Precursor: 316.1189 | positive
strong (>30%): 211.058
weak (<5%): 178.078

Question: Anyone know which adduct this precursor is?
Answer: [M+H]+
Question: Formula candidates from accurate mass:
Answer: C11H23Cl2N3O3 (-0.1 ppm), C18H21NS2 (+0.3 ppm), C10H15ClFN9 (-2.1 ppm), C12H18ClF4N3 (-2.9 ppm), C9H22ClN5O3S (-5.0 ppm); 21 CHNOPSFCl formulas within 5 ppm
Question: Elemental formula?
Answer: C18H21NS2
Question: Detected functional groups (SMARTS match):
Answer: tertiary amine; thioether; benzene ring
Question: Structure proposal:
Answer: CN(C)CCSC1c2ccccc2CSc2ccccc21
Question: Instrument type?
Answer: Orbitrap ID-X
Question: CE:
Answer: NCE 20
